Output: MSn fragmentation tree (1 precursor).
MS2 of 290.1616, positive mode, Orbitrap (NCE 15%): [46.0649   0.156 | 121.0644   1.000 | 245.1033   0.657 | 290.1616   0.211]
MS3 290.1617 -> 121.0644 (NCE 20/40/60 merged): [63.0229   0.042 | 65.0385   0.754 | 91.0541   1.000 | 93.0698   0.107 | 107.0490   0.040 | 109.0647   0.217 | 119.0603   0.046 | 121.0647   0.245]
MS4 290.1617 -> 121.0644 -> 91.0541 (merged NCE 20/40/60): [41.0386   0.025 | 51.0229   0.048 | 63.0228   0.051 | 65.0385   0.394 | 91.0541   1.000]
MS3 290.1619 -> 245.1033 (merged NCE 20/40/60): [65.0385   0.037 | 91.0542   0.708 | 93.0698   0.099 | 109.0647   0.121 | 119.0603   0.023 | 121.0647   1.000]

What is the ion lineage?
C14H20N5O2+ -(C6H11N5O)-> C8H9O+ -(CH2O)-> C7H7+
C14H20N5O2+ -(C2H7N)-> C12H13N4O2+
1. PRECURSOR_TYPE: [M+H]+
2. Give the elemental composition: C14H19N5O2
3. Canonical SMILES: COc1ccccc1Cn1cc(CNC(=O)N(C)C)nn1
